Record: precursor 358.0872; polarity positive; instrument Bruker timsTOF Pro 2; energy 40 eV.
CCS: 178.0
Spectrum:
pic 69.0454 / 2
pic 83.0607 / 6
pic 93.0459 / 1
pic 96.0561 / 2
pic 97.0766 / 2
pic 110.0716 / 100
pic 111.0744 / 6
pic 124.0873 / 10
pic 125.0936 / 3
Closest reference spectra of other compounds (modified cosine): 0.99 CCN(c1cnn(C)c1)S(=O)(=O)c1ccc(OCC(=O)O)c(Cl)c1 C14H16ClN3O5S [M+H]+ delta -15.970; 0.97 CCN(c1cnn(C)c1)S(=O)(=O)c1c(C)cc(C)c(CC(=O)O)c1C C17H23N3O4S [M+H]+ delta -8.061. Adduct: [M+H]+. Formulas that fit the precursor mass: C19H17Cl2N3 (-0.1 ppm), C14H16FN3O5S (+1.3 ppm), C12H16ClN7O2S (+6.9 ppm), C11H17ClF5NO4 (+9.2 ppm); 114 CHNOPSFCl formulas within 10 ppm. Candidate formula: C14H16FN3O5S. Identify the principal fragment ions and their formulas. 124.0873 C6H10N3+; 110.0716 C5H8N3+; 83.0607 C4H7N2+. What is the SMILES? n1cc(N(CC)S(=O)(=O)c2ccc(OCC(=O)O)c(F)c2)cn1C.
